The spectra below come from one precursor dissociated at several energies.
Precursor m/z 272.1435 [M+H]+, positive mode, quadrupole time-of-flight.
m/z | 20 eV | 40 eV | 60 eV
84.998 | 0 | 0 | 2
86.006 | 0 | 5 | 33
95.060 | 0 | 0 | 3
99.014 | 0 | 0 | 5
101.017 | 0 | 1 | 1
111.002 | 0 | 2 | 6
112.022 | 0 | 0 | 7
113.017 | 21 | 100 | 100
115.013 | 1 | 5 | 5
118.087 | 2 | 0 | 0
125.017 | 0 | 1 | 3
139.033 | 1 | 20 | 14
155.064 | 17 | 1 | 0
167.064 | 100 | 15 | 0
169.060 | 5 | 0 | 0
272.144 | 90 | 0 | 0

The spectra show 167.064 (C8H11N2S+) as the strongest signal at low energy, with 113.017 (C4H5N2S+) taking its place at high energy.
Assign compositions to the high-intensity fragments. 167.064 C8H11N2S+, 155.064 C7H11N2S+, 139.033 C6H7N2S+, 113.017 C4H5N2S+, 86.006 C3H4NS+
Suggest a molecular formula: C12H21N3O2S
Structure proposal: COCC(O)CNC1CCN(c2nccs2)CC1
